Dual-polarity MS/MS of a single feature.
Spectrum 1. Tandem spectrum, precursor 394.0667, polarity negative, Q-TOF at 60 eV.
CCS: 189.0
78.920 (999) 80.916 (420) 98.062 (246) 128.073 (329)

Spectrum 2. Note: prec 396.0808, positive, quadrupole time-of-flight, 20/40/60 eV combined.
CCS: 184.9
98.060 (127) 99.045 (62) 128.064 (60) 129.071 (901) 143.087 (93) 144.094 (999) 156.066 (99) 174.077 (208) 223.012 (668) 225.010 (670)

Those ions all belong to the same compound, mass 395.0740 from 394.0667 as [M-H]-; 395.0735 from 396.0808 as [M+H]+.
FORMULA: C18H22BrNO4
FRAGMENTS: from the [M-H]- precursor, 128.073 C6H10NO2-, 98.062 C5H8NO-, 78.920 Br-
SMILES: O=C(O)C1(C(=O)NC2CCCCc3cc(Br)ccc32)CCOCC1
